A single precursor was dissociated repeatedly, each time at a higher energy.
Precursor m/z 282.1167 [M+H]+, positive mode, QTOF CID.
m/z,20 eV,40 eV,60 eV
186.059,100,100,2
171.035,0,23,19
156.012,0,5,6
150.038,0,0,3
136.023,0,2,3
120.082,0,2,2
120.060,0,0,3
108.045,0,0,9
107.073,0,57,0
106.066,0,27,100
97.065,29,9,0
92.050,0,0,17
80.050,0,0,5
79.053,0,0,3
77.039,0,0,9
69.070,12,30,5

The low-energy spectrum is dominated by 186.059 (C8H12NO2S+), the high-energy spectrum by 106.066 (C7H8N+).
{"formula": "C14H19NO3S", "smiles": "CN(C(=O)C1CCCC1)c1ccccc1S(C)(=O)=O"}
